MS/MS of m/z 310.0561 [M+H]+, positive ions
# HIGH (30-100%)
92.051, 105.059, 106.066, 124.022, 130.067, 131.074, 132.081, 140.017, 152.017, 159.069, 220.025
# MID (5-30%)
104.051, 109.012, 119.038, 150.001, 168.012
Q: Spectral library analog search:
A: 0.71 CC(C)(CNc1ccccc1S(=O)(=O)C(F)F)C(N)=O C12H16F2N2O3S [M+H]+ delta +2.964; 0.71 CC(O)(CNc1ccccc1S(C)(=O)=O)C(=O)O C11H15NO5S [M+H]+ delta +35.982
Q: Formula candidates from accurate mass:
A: C11H13F2NO5S (+1.9 ppm), C8H12ClN5O6 (+3.9 ppm), C9H10F3N5O2S (-6.2 ppm); 63 CHNOPSFCl formulas within 10 ppm
Q: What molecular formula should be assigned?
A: C11H13F2NO5S
Q: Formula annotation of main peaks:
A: 168.012 C7H6NO2S+, 150.001 C7H4NOS+, 140.017 C6H6NOS+, 132.081 C9H10N+, 124.022 C6H6NS+
Q: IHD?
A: 5
Q: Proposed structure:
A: C(C)(O)(CNc1ccccc1S(=O)(=O)C(F)F)C(=O)O
Q: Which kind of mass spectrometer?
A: Bruker timsTOF Pro 2
Q: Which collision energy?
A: 40 eV
Q: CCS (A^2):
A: 158.8
